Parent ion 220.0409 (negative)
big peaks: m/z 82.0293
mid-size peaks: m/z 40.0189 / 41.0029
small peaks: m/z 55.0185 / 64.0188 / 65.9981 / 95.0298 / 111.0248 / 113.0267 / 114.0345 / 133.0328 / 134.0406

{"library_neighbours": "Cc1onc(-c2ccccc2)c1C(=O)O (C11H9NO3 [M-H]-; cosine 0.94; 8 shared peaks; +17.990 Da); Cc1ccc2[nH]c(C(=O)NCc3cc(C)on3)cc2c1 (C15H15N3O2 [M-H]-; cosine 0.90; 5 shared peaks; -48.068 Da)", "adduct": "[M-H]-", "candidate_formulas": "C7H7N7S (-0.8 ppm), C6H9ClFN5O (+1.0 ppm), C9H10F3NS (-1.9 ppm), C8H13Cl2N3 (-2.2 ppm), C11H8FNO3 (-2.9 ppm); 7 CHNOPSFCl formulas within 5 ppm", "formula": "C11H8FNO3", "fragments": "82.0293 C4H4NO-", "smiles": "Cc1onc(-c2ccc(F)cc2)c1C(=O)O", "instrument": "Orbitrap ID-X", "collision_energy": "60% (normalized)"}
